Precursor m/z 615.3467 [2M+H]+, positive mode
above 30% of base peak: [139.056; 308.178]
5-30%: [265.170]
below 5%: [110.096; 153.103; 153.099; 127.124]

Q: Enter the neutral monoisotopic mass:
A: 307.1696
Q: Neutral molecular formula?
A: C16H22FN3O2
Q: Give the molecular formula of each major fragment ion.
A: 139.056 C8H8FO+
Q: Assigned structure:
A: COc1ccc(CNC(=O)N2CC(N)C3(CCC3)C2)cc1F
Q: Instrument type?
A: Bruker timsTOF Pro 2
Q: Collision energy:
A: stepped 20/40/60 eV
Q: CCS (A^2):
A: 237.5
